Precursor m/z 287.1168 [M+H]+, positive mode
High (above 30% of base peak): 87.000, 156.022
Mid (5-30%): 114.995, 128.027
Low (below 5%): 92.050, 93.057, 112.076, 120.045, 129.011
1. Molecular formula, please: C13H19ClN2O3
2. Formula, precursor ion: C13H20ClN2O3+
3. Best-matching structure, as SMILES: COc1ncc(CN2CC(CO)C(CO)C2)cc1Cl
4. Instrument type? Bruker timsTOF Pro 2
5. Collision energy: 40 eV
